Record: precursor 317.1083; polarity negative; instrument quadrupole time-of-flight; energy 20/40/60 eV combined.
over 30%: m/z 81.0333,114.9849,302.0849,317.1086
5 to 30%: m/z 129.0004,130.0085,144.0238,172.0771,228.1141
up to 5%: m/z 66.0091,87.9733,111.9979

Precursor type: [M-H]-
Monoisotopic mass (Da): 318.1150
Ion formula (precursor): C15H17N4O2S-
Major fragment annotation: 302.0849 C14H14N4O2S-; 130.0085 C3H4N3OS-; 81.0333 C5H5O-
Note: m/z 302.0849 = C14H14N4O2S-
List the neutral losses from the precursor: CH3 (a methyl radical) to 302.0849
Chemical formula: C15H18N4O2S
Unsaturation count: 9
Detected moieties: amide, benzene ring
Proposed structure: CS(=O)c1nncn1CC(=O)NC(c1ccccc1)C1CC1
